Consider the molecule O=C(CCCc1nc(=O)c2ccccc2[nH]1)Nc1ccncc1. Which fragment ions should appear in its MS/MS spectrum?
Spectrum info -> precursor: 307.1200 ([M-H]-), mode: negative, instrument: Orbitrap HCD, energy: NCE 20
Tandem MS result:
- 307.119	100%
- 213.066	20%
- 159.056	12%
- 171.055	8%
- 147.056	6%
- 93.045	5%
